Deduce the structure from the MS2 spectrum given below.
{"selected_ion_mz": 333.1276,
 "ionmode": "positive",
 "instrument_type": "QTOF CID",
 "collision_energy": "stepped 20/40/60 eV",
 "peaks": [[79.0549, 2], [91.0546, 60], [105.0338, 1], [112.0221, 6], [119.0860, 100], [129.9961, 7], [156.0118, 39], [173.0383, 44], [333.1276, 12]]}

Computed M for [M+H]+: 333.1276 - 1.0073 = 332.1203
Of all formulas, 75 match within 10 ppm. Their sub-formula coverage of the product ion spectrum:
C14H21FN2O4S -0.9 ppm, 99%
C12H15F3N6O2 -1.6 ppm, 94%
C15H14F2N6O +1.8 ppm, 94%
C17H20N2O3S +2.6 ppm, 99%
C16H22ClFO4 +3.8 ppm, 79%
Equal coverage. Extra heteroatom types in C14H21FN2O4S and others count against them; C17H20N2O3S stands (+2.6 ppm, RDBE 9).
With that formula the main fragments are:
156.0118 C6H6NO2S+, loss of C11H15NO
129.9961 C4H4NO2S+, loss of C13H17NO
119.0860 C9H11+, loss of C8H10N2O3S
112.0221 C5H6NS+, loss of C12H15NO3
Spectrum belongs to 2-[1-(3-methyl-3-phenylbutanamido)ethyl]-1,3-thiazole-5-carboxylic acid (C17H20N2O3S); structure given as CC(NC(=O)CC(C)(C)c1ccccc1)c1ncc(C(=O)O)s1.
Isomers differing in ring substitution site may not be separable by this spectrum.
